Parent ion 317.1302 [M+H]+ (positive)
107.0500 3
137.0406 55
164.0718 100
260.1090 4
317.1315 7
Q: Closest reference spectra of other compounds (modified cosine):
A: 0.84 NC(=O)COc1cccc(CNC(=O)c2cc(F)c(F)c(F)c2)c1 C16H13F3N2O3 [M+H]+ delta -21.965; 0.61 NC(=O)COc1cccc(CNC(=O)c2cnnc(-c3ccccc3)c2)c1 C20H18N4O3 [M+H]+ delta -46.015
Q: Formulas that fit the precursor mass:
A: C12H20F4N2OS (-1.0 ppm), C17H17FN2O3 (+1.9 ppm), C12H21ClN6S (-2.4 ppm), C8H22FN6O2PS (-5.5 ppm), C12H15F3N6O (-9.6 ppm); 52 CHNOPSFCl formulas within 10 ppm
Q: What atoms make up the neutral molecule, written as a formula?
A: C17H17FN2O3
Q: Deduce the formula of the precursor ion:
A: C17H18FN2O3+
Q: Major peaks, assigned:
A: 260.1090 C15H15FNO2+, 137.0406 C8H6FO+
Q: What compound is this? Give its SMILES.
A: Cc1cc(C(=O)NCc2cccc(OCC(N)=O)c2)ccc1F
Q: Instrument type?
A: Bruker timsTOF Pro 2
Q: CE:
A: 20 eV
Q: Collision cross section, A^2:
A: 168.2
